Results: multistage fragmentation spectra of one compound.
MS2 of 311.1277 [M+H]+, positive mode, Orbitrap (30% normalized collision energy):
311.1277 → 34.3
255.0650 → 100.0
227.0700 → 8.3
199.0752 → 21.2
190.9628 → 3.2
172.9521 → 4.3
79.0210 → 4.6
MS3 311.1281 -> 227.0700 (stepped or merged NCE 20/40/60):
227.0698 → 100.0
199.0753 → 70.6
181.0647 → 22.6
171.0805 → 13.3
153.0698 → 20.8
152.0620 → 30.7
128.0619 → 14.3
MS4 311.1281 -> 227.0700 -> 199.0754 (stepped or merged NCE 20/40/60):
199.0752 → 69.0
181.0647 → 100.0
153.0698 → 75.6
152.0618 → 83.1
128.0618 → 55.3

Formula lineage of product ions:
C19H19O4+ -(C5H8O)-> C14H11O3+ -(CO)-> C13H11O2+
Question: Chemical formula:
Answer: C19H18O4
Question: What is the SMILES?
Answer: CCCCOc1ccc(-c2cc3ccc(O)cc3oc2=O)cc1
